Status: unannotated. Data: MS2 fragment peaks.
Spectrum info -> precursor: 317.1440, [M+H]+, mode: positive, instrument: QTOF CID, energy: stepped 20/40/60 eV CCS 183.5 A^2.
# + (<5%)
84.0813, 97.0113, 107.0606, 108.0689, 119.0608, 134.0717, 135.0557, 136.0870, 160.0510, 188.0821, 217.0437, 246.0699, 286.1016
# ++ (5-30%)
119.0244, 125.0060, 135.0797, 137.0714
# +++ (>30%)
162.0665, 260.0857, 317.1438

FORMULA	C16H20N4OS
SMILES	Cc1csc(C(=O)Nc2ccc(N3CCN(C)CC3)nc2)c1
